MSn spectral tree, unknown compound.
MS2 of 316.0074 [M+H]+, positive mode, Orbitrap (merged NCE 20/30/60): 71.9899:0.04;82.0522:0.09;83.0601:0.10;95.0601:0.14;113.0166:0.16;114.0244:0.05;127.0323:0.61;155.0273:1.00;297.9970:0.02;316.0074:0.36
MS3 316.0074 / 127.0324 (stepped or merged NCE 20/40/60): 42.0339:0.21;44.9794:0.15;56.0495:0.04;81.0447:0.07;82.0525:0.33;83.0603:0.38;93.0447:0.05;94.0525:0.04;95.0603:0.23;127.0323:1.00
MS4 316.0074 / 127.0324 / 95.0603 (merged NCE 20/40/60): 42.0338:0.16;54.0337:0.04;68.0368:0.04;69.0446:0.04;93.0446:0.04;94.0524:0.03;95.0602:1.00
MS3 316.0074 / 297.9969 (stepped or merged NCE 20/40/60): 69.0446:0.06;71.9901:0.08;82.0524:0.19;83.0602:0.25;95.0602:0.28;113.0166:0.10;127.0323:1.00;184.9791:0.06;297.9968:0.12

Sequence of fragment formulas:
C12H12Cl2N3OS+, minus C7H5Cl2NO gives C5H7N2S+, minus S gives C5H7N2+
C12H12Cl2N3OS+, minus H2O gives C12H10Cl2N3S+
- What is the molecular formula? C12H11Cl2N3OS
- What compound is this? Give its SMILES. c1(Cl)ccc(Cl)cc1NC(=O)CSc1nccn1C
- Give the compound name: N-(2,5-dichlorophenyl)-2-[(1-methyl-1H-imidazol-2-yl)sulfanyl]acetamide
